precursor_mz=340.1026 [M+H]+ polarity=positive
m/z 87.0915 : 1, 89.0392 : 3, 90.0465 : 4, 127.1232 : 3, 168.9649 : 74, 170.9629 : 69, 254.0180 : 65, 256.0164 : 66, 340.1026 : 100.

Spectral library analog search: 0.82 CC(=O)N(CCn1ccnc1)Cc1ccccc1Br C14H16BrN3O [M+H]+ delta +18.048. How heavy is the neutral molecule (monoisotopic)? 339.0946. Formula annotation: C15H22BrN3O. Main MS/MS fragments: 254.0180 C11H13BrNO+, 168.9649 C7H6Br+, 90.0465 C7H6+. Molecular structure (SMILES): O=C(Cc1ccccc1Br)NCCCN1CCNCC1. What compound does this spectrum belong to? 2-(2-bromophenyl)-N-[3-(piperazin-1-yl)propyl]acetamide. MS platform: Bruker timsTOF Pro 2. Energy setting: 20/40/60 eV combined. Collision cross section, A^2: 166.9.
